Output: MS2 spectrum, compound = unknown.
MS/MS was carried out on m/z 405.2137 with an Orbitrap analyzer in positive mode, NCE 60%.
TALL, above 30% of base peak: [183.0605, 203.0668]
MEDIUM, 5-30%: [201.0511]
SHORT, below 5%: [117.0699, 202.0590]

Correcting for [M+H]+, the parent compound comes out at 405.2137 - 1.0073 = 404.2064 Da.
Note: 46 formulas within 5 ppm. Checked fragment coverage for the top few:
C26H26F2N2 0.0 ppm, 100%
C21H32N4S2 -1.0 ppm, 52%
C20H28N4O5 +1.1 ppm, 52%
C17H29FN4O6 -1.7 ppm, 52%
C23H27F3N2O -2.8 ppm, 100%
Parsimony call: C26H26F2N2 (0.0 ppm, RDBE 14) beats C23H27F3N2O, which covers the fragments equally but needs more heteroatom kinds.
MS2 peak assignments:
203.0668 C13H9F2+, loss of C13H18N2
202.0590 C13H8F2+, loss of C13H19N2
201.0511 C13H7F2+, loss of C13H20N2
183.0605 C13H8F+, loss of C13H19FN2
Fragment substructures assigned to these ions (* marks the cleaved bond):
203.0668 *C(c1ccc(F)cc1)c1ccc(F)cc1
202.0590 *C(c1ccc(F)cc1)c1ccc(F)cc1
201.0511 *C(c1ccc(F)cc1)c1ccc(F)cc1
Likely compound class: Diphenylmethanes
Name: flunarizine; Formula: C26H26F2N2; SMILES: Fc1ccc(C(c2ccc(F)cc2)N2CCN(CC=Cc3ccccc3)CC2)cc1
